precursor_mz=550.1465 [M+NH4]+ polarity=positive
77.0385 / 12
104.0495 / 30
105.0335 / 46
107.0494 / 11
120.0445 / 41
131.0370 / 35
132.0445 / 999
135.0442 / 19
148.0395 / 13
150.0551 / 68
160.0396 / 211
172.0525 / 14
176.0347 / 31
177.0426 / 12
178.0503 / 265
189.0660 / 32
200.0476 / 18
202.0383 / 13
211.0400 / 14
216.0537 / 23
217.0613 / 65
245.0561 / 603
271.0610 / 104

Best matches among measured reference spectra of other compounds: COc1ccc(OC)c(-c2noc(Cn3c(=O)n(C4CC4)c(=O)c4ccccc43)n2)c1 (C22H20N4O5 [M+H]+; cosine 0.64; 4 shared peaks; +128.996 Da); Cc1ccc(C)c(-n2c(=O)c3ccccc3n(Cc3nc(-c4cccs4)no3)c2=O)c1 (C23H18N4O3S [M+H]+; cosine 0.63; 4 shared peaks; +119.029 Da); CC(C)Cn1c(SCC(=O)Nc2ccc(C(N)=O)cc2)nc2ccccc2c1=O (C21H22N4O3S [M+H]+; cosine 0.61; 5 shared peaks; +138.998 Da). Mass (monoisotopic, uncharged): 532.1118. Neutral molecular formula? C27H20N2O10. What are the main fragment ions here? 271.0610 C15H11O5+; 245.0561 C12H9N2O4+; 217.0613 C11H9N2O3+; 178.0503 C9H8NO3+; 160.0396 C9H6NO2+; 150.0551 C8H8NO2+; 132.0445 C8H6NO+; 105.0335 C7H5O+. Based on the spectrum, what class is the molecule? Diphenylethers. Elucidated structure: CN1C(=O)C(=O)N2C(=CC3=COC=CC(OC(=O)c4ccc(OC)c(Oc5cc(C=O)ccc5O)c4)C32)C1=O. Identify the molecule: Dethiosecoemestrin. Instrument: Orbitrap ID-X. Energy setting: NCE 60%.
